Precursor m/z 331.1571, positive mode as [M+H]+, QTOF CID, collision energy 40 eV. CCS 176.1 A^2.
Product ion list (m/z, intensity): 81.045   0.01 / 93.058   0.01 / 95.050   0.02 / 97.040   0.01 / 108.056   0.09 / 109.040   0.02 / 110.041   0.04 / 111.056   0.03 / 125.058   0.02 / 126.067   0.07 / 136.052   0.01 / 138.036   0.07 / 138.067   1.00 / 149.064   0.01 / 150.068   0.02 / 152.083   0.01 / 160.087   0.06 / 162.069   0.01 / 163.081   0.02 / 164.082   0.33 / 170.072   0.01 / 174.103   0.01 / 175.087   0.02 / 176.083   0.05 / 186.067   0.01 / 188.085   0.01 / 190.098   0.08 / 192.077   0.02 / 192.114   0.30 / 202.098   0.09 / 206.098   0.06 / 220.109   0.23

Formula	C17H19FN4O2
Smiles	COc1nccnc1N1CCC(C(=O)Nc2cccc(F)c2)CC1
